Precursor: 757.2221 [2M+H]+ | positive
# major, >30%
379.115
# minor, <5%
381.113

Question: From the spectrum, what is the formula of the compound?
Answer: C18H22N2O3S2
Question: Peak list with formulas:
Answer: 379.115 C18H23N2O3S2+
Question: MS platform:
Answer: Bruker timsTOF Pro 2
Question: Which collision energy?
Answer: 20 eV
Question: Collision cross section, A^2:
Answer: 253.2
